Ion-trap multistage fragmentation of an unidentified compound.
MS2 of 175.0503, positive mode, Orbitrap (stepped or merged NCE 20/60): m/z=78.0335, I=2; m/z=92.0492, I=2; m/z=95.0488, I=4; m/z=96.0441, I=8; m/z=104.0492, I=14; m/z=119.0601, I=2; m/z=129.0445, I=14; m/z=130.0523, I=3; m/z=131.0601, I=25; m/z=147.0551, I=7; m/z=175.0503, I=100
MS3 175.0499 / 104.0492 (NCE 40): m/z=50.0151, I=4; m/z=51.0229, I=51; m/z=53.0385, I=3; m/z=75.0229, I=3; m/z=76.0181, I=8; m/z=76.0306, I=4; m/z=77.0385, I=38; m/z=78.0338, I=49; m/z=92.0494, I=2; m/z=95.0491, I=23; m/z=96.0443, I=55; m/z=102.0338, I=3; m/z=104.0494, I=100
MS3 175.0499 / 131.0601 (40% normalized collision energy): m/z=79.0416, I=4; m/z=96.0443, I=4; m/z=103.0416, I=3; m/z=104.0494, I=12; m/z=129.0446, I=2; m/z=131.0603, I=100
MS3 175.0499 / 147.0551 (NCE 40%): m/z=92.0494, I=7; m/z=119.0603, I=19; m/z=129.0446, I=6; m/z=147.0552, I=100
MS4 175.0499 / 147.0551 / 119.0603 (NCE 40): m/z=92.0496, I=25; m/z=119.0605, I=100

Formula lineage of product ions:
C9H7N2O2+, minus CO2 gives C8H7N2+
C9H7N2O2+, minus CO gives C8H7N2O+, minus CO gives C7H7N2+
Adduct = [M+H]+
Formula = C9H6N2O2
Smiles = c1cncc2ncc(C(=O)O)cc12
Name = 1,7-NAPHTHYRIDINE-3-CARBOXYLIC ACID
